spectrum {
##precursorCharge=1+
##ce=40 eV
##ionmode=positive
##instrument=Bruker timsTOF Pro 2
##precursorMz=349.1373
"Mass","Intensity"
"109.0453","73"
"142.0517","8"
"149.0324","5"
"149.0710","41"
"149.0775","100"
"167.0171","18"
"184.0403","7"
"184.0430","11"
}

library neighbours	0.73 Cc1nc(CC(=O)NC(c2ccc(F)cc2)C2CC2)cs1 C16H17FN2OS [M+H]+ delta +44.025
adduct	[M+H]+
candidate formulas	C13H22ClFN6S (+0.3 ppm), C17H23ClF2O3 (-1.0 ppm), C18H21FN2O2S (-2.2 ppm), C13H27ClFO5P (+9.1 ppm); 85 CHNOPSFCl formulas within 10 ppm
formula	C18H21FN2O2S
precursor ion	C18H22FN2O2S+
fragments	184.0430 C8H10NO2S+, 167.0171 C8H7O2S+, 149.0775 C10H10F+, 109.0453 C7H6F+
diagnostic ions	109.0453 = fluorobenzyl
smiles	CC1Cc2ccc(F)cc2C1NCCc1ccc(S(N)(=O)=O)cc1
name	4-{2-[(6-fluoro-2-methyl-2,3-dihydro-1H-inden-1-yl)amino]ethyl}benzene-1-sulfonamide
